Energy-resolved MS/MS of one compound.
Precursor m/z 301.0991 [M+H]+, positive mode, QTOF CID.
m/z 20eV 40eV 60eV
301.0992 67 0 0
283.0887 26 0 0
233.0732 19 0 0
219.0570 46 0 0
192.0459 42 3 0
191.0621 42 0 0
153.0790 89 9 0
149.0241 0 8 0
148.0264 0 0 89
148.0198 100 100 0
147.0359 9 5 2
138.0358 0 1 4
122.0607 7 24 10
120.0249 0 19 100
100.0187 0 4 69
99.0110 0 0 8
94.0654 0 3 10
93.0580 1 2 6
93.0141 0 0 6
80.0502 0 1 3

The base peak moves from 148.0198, C8H3FNO+, at the lowest energy to 120.0249, C7H3FN+, at the highest.
- Write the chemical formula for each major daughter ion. 283.0887 C16H12FN2O2+, 233.0732 C12H10FN2O2+, 219.0570 C11H8FN2O2+, 192.0459 C10H7FNO2+, 191.0621 C10H8FN2O+, 153.0790 C8H11NO2+, 148.0198 C8H3FNO+, 120.0249 C7H3FN+
- Formula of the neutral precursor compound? C16H13FN2O3
- SMILES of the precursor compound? N#Cc1c(F)cccc1C(=O)N1CCOC(c2ccco2)C1
